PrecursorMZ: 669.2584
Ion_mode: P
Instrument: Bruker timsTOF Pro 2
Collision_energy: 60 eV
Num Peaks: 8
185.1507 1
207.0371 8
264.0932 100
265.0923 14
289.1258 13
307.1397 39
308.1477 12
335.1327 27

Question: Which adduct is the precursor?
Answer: [2M+H]+
Question: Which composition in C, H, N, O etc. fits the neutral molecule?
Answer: C16H16F2N4O2
Question: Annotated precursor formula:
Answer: C32H33F4N8O4+
Question: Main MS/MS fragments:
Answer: 289.1258 C15H15F2N4+
Question: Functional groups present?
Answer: amide, lactam, benzene ring, pyrazole, aryl fluoride
Question: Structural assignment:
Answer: CC1C(=O)NCCCN1C(=O)c1ccn(-c2cc(F)cc(F)c2)n1
